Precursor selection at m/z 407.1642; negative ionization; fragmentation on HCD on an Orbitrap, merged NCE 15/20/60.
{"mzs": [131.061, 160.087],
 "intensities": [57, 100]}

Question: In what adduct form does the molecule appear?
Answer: [M-H]-
Question: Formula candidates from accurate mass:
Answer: C17H32ClF3O3S (+0.5 ppm), C21H21FN6O2 (+1.2 ppm), C15H31F2O8P (-2.4 ppm), C19H26FN4O3P (-2.9 ppm), C16H22ClFN10 (+3.3 ppm); 70 CHNOPSFCl formulas within 5 ppm
Question: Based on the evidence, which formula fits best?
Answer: C21H21FN6O2
Question: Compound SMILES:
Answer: O=C(NCc1ncccc1F)c1coc(CCNCCc2nc3ccccc3[nH]2)n1
